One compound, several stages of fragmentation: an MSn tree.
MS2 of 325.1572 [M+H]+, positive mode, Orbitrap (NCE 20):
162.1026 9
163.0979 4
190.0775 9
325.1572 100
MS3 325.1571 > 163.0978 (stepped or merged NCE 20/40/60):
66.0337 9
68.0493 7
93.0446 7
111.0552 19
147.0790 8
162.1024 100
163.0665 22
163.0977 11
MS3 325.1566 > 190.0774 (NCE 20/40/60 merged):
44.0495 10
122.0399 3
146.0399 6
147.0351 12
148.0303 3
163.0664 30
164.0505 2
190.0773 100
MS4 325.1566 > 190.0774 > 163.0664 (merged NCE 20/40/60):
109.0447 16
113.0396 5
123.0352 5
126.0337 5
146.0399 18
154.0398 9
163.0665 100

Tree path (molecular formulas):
C17H18FN6+ -(C9H7FN2)-> C8H11N4+
C17H18FN6+ -(C7H9N3)-> C10H9FN3+ -(CHN)-> C9H8FN2+
Formula: C17H17FN6
Smiles: Cc1ccnc(N2CCN(c3ncnc4cc(F)ccc34)CC2)n1
Name: 7-fluoro-4-[4-(4-methylpyrimidin-2-yl)piperazin-1-yl]quinazoline
